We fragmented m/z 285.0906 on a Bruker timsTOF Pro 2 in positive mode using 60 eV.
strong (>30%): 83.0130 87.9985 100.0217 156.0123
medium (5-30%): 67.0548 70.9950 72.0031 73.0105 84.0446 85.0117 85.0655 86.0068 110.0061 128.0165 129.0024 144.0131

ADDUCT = [M+H]+
NEUTRAL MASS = 284.0831
PRECURSOR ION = C12H17N2O4S+
FORMULA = C12H16N2O4S
RDBE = 6
SMILES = Cc1nc(CNC(=O)C2CCCOC2)sc1C(=O)O
